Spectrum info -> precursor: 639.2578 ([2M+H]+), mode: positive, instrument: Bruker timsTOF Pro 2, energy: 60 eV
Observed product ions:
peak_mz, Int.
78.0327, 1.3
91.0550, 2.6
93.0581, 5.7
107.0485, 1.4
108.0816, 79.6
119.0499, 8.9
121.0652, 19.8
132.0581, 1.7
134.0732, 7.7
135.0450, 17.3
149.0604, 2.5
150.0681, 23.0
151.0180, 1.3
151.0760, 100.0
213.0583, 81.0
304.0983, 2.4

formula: C17H21NO3S
fragments: 213.0583 C10H13O3S+; 134.0732 C9H10O+; 108.0816 C7H10N+; 93.0581 C6H7N+
name: N-[1-(4-methanesulfonyl-3-methoxyphenyl)ethyl]-3-methylaniline
smiles: COc1cc(C(C)Nc2cccc(C)c2)ccc1S(C)(=O)=O
